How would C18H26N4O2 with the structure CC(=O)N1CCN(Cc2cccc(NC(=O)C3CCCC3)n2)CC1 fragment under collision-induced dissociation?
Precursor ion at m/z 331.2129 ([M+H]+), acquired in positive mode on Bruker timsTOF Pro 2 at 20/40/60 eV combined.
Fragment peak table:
strong (>30%): 331.214 235.156
medium (5-30%): 289.203 193.146 150.103 109.076 107.061 80.050
